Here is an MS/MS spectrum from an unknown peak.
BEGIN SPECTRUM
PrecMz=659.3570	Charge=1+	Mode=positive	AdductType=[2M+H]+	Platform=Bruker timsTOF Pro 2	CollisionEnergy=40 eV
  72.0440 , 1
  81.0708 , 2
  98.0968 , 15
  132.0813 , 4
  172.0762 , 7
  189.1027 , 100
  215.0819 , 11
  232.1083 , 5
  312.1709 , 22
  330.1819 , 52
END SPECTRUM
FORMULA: C18H23N3O3
SMILES: Cc1ccc(-c2cc(CNC(=O)NC3CCC(O)CC3)on2)cc1
